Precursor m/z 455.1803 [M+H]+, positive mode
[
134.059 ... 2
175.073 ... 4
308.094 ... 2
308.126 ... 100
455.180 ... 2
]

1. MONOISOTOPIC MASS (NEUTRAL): 454.1713
2. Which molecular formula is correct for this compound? C20H22N8O5
3. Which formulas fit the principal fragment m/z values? 308.126 C15H14N7O+, 175.073 C7H7N6+
4. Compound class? Amino acids, peptides, and analogues
5. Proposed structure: CN(Cc1cnc2nc(N)nc(N)c2n1)c1ccc(C(=O)NC(CCC(=O)O)C(=O)O)cc1
6. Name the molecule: methotrexate
7. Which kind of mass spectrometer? Orbitrap ID-X
8. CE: 20% (normalized)
